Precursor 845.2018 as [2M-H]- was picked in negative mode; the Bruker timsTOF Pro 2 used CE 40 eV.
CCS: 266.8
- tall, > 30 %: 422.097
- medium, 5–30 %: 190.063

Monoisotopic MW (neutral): 423.1042. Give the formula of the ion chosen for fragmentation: C38H31F6N6O10-. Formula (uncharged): C19H16F3N3O5. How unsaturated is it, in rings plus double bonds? 12. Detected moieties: carboxylic acid; amide; benzene ring; imidazole; trifluoromethyl. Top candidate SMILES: O=C(O)CC(NC(=O)Cn1c(=O)[nH]c2ccccc21)c1ccc(OC(F)(F)F)cc1.
